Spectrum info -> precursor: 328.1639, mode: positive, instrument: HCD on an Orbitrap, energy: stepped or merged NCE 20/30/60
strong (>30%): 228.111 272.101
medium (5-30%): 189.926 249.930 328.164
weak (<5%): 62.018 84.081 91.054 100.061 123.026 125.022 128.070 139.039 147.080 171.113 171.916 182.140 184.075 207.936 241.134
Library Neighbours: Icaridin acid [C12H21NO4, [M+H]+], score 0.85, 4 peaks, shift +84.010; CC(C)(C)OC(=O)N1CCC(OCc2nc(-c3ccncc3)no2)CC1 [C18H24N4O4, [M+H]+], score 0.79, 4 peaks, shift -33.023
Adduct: [M+Na]+
Candidate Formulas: C9H23N9OS (+0.2 ppm), C16H23N3O3 (+2.4 ppm), C14H28NO4P (-3.0 ppm), C14H25F2N3S (+3.1 ppm), C15H28ClNO3 (-3.6 ppm); 6 CHNOPSFCl formulas within 5 ppm
Formula: C16H23N3O3
Smiles: CC(C)(C)OC(=O)N1CC(Cn2nc(C3CC3)ccc2=O)C1
